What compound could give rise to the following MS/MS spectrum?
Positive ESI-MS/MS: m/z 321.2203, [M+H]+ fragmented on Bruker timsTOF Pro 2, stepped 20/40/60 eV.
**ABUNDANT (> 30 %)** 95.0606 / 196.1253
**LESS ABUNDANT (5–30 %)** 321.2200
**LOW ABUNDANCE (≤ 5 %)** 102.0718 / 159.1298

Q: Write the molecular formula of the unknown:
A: C16H25FN6
Q: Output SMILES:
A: CN(CCn1cccn1)CC1CC(F)CN1Cc1ccnn1C
